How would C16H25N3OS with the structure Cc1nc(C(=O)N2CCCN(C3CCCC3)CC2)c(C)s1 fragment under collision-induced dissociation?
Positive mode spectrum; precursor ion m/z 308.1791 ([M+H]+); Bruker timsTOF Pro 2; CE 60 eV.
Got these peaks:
70.9953(0.25) / 98.0065(0.04) / 98.9905(0.51) / 112.0222(0.07) / 139.0333(0.14) / 140.0173(1.00) / 183.0588(0.02)
CCS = 170.1
